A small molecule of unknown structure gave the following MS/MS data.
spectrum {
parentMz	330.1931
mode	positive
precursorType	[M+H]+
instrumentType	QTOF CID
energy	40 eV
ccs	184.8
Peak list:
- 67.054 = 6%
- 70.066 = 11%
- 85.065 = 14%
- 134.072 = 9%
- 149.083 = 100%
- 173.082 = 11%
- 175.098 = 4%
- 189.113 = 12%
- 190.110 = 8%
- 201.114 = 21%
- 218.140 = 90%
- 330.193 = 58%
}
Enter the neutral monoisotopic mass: 329.1852. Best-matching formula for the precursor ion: C17H24N5O2+. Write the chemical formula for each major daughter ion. 218.140 C11H16N5+, 201.114 C11H13N4+, 149.083 C7H9N4+. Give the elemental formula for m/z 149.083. C7H9N4+. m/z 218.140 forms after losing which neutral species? C6H8O2. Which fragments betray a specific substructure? 70.066 = pyrrolinium (proline/pyrrolidine immonium). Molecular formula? C17H23N5O2. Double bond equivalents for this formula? 9. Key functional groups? amide; pyrrolidine; imidazole. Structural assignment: Cc1cn2nc(NC3CCN(C(=O)C4CCCOC4)C3)ccc2n1.
